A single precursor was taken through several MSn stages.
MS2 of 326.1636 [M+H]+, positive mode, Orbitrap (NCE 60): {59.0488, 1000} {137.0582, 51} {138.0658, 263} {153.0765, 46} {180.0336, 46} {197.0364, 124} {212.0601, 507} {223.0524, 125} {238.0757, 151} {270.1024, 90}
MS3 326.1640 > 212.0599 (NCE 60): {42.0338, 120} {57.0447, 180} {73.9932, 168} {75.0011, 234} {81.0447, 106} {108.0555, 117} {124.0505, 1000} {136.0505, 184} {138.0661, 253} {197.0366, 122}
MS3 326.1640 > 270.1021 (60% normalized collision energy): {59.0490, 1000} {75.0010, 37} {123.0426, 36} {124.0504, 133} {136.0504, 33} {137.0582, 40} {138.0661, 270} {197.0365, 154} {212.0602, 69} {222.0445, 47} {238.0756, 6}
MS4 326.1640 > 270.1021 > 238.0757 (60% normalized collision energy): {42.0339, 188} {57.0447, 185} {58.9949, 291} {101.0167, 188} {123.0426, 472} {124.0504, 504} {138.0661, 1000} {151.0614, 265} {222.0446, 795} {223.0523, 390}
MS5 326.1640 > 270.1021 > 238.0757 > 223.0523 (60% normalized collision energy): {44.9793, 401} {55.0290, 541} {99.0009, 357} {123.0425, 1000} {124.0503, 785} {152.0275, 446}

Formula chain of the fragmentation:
C14H24N5O2S+ -(C7H14O)-> C7H10N5OS+
C14H24N5O2S+ -(C4H8)-> C10H16N5O2S+ -(CH4O)-> C9H12N5OS+ -(CH3)-> C8H9N5OS+
- What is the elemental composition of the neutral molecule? C14H23N5O2S
- Best-matching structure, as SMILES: CCC(C)Sc1nnc(-c2cn(C)nc2OC)n1CCOC
